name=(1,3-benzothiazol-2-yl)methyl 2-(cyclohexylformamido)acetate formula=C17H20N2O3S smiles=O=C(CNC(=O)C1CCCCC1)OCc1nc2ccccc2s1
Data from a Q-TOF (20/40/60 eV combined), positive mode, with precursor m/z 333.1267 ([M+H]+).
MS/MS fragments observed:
Intense: [148.023]
Moderate: [333.127 150.019 104.050 83.086]
Faint: [223.054 166.033 121.012]
Ion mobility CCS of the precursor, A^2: 175.7
